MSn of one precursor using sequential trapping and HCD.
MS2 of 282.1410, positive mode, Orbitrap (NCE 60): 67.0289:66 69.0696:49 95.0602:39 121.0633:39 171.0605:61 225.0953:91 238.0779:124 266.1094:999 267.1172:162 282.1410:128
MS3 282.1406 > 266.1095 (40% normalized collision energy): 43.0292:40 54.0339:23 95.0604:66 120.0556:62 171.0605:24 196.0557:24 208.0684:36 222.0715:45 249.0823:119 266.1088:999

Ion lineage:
C17H17FN3+ -(CH4)-> C16H13FN3+
Anyone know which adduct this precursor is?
[M+H]+
Formula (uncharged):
C17H16FN3
Best-matching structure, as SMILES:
CC(C)c1cc(-c2ccc(F)c3ccccc23)nc(N)n1
